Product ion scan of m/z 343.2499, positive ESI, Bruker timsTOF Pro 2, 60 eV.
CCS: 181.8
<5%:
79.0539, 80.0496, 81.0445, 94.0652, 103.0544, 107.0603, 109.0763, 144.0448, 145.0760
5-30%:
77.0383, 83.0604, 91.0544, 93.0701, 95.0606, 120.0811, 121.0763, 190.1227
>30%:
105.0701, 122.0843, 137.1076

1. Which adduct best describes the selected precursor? [M+H]+
2. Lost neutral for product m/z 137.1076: C12H18N2O
3. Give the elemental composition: C20H30N4O
4. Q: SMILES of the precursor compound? CC(C)(C)c1n[nH]cc1CNCc1ccccc1CN1CCOCC1
